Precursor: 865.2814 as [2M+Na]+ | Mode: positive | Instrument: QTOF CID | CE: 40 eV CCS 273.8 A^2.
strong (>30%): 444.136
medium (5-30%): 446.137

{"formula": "C23H23N3O3S"}
